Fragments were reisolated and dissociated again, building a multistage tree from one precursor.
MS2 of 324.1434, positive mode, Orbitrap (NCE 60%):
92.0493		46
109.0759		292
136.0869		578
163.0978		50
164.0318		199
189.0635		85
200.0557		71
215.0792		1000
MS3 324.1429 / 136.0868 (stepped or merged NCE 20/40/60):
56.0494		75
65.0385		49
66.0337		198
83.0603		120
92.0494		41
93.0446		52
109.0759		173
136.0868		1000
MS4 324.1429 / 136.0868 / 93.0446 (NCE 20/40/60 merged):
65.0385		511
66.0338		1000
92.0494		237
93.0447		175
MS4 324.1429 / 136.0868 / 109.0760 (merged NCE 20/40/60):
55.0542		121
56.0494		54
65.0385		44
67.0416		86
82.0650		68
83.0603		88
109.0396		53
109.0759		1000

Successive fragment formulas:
C15H17F3N5+, minus C8H7F3N2 gives C7H10N3+, minus C2H5N gives C5H5N2+
C15H17F3N5+, minus C8H7F3N2 gives C7H10N3+, minus CHN gives C6H9N2+
Precursor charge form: [M+H]+
Elemental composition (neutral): C15H16F3N5
Resolved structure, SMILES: C1CN(c2ncncc2C)CCN1c1ccc(C(F)(F)F)cn1
